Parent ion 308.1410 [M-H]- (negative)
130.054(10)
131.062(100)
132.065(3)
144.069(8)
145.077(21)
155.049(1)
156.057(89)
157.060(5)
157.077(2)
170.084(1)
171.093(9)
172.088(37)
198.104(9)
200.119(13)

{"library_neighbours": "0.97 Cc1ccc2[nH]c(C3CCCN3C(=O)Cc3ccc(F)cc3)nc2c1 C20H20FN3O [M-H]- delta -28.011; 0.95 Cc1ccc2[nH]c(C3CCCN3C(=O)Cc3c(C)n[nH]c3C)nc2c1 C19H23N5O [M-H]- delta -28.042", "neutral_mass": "309.1477", "candidate_formulas": "C13H22F3N3S (-1.2 ppm), C18H19N3O2 (+1.8 ppm), C10H20F5N3O2 (+2.3 ppm); 27 CHNOPSFCl formulas within 10 ppm", "formula": "C18H19N3O2", "precursor_ion": "C18H18N3O2-", "smiles": "Cc1ccc2[nH]c(C3CCCN3C(=O)Cc3ccoc3)nc2c1", "instrument": "Bruker timsTOF Pro 2", "collision_energy": "60 eV", "ccs": "177.8"}
